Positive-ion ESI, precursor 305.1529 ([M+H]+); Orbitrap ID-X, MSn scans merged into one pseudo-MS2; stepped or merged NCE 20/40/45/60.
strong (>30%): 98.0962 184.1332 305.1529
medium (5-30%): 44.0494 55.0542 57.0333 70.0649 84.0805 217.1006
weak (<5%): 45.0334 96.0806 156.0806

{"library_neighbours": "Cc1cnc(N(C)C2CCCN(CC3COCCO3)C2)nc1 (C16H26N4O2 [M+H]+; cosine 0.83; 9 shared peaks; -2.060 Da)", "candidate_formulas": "C13H24N2O4S (-0.2 ppm), C21H20O2 (-2.3 ppm), C12H22FN4O2P (-2.7 ppm), C14H25FN2S2 (+4.3 ppm), C15H25ClO4 (+4.9 ppm); 14 CHNOPSFCl formulas within 5 ppm", "formula": "C13H24N2O4S", "precursor_ion": "C13H25N2O4S+", "fragments": "217.1006 C9H17N2O2S+, 184.1332 C10H18NO2+, 98.0962 C6H12N+, 84.0805 C5H10N+, 70.0649 C4H8N+, 57.0333 C3H5O+, 55.0542 C4H7+, 44.0494 C2H6N+", "rdbe": "3", "smiles": "O=S(=O)(NC1CCCN(CC2COCCO2)C1)C1CC1"}
